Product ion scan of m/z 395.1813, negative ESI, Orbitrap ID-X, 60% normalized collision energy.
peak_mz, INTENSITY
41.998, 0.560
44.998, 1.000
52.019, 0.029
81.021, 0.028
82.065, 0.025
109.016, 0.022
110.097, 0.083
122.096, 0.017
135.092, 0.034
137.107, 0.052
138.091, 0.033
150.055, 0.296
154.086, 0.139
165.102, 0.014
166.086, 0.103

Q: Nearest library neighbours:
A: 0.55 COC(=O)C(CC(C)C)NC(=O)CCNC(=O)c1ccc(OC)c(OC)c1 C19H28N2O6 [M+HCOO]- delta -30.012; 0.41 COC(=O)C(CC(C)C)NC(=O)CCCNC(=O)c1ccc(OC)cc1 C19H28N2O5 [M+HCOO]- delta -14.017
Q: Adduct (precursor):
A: [M+HCOO]-
Q: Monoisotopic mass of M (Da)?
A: 350.1842
Q: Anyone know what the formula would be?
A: C18H26N2O5
Q: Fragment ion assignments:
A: 166.086 C9H12NO2-; 154.086 C8H12NO2-; 150.055 C8H8NO2-; 137.107 C8H13N2-; 135.092 C8H11N2-; 110.097 C7H12N-; 44.998 CHO2-; 41.998 CNO-
Q: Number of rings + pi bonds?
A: 7
Q: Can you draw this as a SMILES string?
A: COC(=O)C(CC(C)C)NC(=O)CCNC(=O)c1cccc(OC)c1
